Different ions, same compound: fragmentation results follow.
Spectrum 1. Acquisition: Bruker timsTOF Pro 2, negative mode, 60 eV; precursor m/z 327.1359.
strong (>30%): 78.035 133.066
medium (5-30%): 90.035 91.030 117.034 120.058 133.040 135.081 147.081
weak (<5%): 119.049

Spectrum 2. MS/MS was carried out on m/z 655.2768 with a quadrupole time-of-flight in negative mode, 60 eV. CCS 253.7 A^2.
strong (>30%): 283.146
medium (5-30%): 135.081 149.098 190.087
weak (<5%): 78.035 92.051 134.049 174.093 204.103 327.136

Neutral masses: 328.1432 from 327.1359 as [M-H]-; 328.1420 from 655.2768 as [2M-H]-.
Assigned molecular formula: C18H20N2O4
What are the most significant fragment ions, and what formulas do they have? from the [M-H]- precursor, 135.081 C9H11O-, 133.066 C9H9O-, 133.040 C7H5N2O-, 90.035 C6H4N-, 78.035 C5H4N-
Resolved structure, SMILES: COc1cccc(C(C)(C)CNC(=O)c2cccc(C(=O)O)n2)c1
Identity: 6-{[2-(3-methoxyphenyl)-2-methylpropyl]carbamoyl}pyridine-2-carboxylic acid
